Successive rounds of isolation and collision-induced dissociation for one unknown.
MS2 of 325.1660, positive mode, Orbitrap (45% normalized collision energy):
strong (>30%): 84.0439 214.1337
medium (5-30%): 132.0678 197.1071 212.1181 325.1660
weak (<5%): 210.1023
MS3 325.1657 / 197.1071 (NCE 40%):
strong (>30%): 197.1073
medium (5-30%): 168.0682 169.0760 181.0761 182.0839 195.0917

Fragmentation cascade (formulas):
C18H21N4O2+, minus C5H8N2O2 gives C13H13N2+
Which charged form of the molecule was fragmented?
[M+H]+
Formula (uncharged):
C18H20N4O2
Structure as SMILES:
O=C1CCC(C(=O)N2CCC(c3ccc4cccnc4n3)CC2)N1
